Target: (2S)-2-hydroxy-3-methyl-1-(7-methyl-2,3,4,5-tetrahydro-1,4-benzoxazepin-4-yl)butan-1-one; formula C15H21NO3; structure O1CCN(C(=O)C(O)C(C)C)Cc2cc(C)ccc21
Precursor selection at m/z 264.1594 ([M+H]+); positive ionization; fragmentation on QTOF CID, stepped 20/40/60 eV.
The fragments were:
77.039 (5), 91.055 (6), 105.070 (3), 119.086 (6), 121.065 (9), 126.092 (18), 144.103 (100), 147.081 (9), 164.108 (29), 190.087 (6), 264.161 (9)
CCS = 160.2
